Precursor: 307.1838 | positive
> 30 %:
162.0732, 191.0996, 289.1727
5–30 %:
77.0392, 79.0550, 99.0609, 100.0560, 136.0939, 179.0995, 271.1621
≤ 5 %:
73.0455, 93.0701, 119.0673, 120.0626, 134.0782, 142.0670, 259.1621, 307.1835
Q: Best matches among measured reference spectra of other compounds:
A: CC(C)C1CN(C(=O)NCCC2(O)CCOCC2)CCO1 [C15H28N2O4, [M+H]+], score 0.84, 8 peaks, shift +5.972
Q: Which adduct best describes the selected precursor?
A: [M+H]+
Q: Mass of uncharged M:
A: 306.1755
Q: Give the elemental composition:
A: C14H24F2N2O3
Q: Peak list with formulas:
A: 289.1727 C14H23F2N2O2+; 191.0996 C8H13F2N2O+; 162.0732 C7H10F2NO+
Q: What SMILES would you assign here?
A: O=C(NCCC1(O)CCOCC1)N1CCC(C(F)F)CC1
Q: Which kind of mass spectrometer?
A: Bruker timsTOF Pro 2
Q: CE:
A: 20/40/60 eV combined
Q: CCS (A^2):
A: 171.7
